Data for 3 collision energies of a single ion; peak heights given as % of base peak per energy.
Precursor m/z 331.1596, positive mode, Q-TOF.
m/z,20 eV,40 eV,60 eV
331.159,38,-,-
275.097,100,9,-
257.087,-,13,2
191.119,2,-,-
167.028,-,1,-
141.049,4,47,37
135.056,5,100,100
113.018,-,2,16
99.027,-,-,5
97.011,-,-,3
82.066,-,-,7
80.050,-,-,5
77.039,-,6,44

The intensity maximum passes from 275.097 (C13H15N4OS+) at low energy to 135.056 (C7H7N2O+) at high energy.
1. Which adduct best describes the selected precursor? [M+H]+
2. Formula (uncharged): C17H22N4OS
3. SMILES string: CC(C)(C)n1nc(C(=O)Nc2nc(C3CC3)cs2)cc1C1CC1
